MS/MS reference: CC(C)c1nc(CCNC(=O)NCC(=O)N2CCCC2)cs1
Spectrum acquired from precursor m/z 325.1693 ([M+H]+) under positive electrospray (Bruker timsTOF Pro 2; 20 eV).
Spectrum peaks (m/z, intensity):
72.0813|3 C4H10N+
129.1027|100 C6H13N2O+
155.0821|8 C7H11N2O2+
171.0954|10 C8H15N2S+
197.0751|73 C9H13N2OS+
199.0718|4
254.0965|11 C11H16N3O2S+
325.1704|7 C15H25N4O2S+
CCS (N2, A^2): 178.7
